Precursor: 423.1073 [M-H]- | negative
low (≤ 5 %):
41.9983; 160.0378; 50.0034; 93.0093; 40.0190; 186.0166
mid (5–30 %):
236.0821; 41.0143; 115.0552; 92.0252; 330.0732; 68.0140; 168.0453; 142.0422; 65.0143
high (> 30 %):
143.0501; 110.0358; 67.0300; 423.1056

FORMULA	C22H15F3N4O2
PRECURSOR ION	C22H14F3N4O2-
FRAGMENTS	143.0501 C10H7O-, 110.0358 C4H4N3O-, 67.0300 C3H3N2-
SMILES	Nc1nccc(Oc2ccc3c(C(=O)Nc4cccc(C(F)(F)F)c4)cccc3c2)n1
INSTRUMENT	Orbitrap ID-X, MSn scans merged into one pseudo-MS2
COLLISION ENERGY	NCE 20/40/45/60 merged
